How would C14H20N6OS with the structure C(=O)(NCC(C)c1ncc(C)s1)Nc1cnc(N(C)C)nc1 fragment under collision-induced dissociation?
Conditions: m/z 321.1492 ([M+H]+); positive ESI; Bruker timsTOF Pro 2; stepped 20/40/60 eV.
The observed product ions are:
strong (>30%): 165.0780 [C7H9N4O+]
medium (5-30%): 157.0802 [C7H13N2S+] 140.0538 [C7H10NS+] 128.0539 [C6H10NS+] 183.0599 [C8H11N2OS+] 150.0547 [C6H6N4O+] 122.0356 [C5H4N3O+] 163.0622 [C7H7N4O+] 139.0987 [C6H11N4+] 73.0108
weak (<5%): 113.0300 [C5H7NS+] 112.0219 [C5H6NS+] 126.0381 [C6H8NS+] 149.0460 [C6H5N4O+] 110.0722 [C5H8N3+] 127.0456 [C6H9NS+]
Collision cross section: 180.6
